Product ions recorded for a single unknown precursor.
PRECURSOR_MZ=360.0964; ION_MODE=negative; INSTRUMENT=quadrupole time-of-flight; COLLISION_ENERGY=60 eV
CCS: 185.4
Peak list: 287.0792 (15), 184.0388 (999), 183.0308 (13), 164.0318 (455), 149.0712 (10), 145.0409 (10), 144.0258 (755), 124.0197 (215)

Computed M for [M-H]-: 360.0964 + 1.0073 = 361.1037
Mass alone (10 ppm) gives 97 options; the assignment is C18H14F3N3O2, error -0.4 ppm, RDBE 12.
Proposed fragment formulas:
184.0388 C9H5F3N-, loss of C9H8N2O2
164.0318 C9H4F2N-, loss of C9H9FN2O2
144.0258 C9H3FN-, loss of C9H10F2N2O2
124.0197 C9H2N-, loss of C9H11F3N2O2
Which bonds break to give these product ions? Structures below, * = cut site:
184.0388 *c1cc2ccc(C(F)(F)F)cc2[nH]1
Verdict: O=C(Nc1cnc2c(c1)COCC2)c1cc2ccc(C(F)(F)F)cc2[nH]1 (formula C18H14F3N3O2).
